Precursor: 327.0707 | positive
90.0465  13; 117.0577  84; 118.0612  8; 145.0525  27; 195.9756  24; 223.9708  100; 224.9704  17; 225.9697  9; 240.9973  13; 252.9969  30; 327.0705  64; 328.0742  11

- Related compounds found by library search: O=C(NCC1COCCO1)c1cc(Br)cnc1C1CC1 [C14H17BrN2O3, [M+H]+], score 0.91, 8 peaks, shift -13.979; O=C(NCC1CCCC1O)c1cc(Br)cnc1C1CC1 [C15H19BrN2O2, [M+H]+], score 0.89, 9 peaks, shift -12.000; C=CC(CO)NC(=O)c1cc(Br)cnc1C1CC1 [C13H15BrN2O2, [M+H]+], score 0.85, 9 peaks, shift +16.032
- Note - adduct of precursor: [M+H]+
- Predicted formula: C14H19BrN2O2
- Can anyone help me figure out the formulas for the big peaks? 252.9969 C10H10BrN2O+, 223.9708 C9H7BrNO+, 195.9756 C8H7BrN+, 145.0525 C9H7NO+, 117.0577 C8H7N+
- Which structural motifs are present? amide, alcohol, pyridine, aryl bromide
- Give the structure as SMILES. n1cc(Br)cc(C(=O)NCC(O)C(C)C)c1C1CC1
- Name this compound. 5-bromo-2-cyclopropyl-N-(2-hydroxy-3-methylbutyl)pyridine-3-carboxamide
- Which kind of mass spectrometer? Bruker timsTOF Pro 2
- CE: stepped 20/40/60 eV
- CCS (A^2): 173.8
